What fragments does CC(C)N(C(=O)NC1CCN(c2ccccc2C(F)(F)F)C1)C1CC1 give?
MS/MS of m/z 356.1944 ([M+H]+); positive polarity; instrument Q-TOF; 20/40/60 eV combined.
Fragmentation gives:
**Dominant** 257.0909 356.1950
**Intermediate** 84.0450 100.1125 126.0921 154.0659 172.0398 194.0789 214.0849 336.1896
**Minor** 145.0266 154.0470 174.0720 212.0690 237.0842
CCS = 177.4
